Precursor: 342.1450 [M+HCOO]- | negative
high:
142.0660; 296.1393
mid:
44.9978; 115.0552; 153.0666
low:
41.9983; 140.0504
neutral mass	297.1477
formula	C17H19N3O2
neutral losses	CH2O2 (formic acid from the adduct) to 296.1393
smiles	O=C(NCC(=O)N1CCCC1)Nc1ccc2ccccc2c1
instrument	Orbitrap ID-X, MSn scans merged into one pseudo-MS2
collision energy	NCE 15/20/40/60 merged
